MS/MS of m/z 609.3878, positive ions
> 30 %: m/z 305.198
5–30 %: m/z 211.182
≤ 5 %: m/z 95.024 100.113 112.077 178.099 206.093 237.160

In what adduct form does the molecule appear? [2M+H]+
Proposed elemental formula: C16H24N4O2
What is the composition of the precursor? C32H49N8O4+
What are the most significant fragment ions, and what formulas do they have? 305.198 C16H25N4O2+, 211.182 C12H23N2O+, 100.113 C6H14N+
2D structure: CC1CCN(C(=O)C2CCN(C(=O)c3cn[nH]c3)CC2)CC1
MS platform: Bruker timsTOF Pro 2
Energy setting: 20/40/60 eV combined
CCS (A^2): 252.6
